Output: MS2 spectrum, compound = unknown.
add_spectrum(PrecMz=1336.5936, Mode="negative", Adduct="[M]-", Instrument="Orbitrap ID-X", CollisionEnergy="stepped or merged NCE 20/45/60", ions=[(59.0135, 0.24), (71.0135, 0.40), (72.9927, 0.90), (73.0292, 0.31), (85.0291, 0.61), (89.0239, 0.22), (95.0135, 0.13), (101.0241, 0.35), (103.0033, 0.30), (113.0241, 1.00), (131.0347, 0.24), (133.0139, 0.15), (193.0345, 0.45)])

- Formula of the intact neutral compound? C62H96O31
- Write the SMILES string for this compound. CC(=O)OC1C(C)OC(OC(=O)C23CCC(C)(C)CC2C2=CCC4C5(C)CC(O)C(OC6OC(C(=O)O)C(O)C(O)C6O)C(C)(C(=O)O)C5CCC4(C)C2(C)CC3)C(OC2OC(C)C(O)C(OC3OC(CO)C(O)C(O)C3O)C2O)C1OC1OC(CO)C(O)C(O)C1O
- Putative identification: Herniariasaponin 3
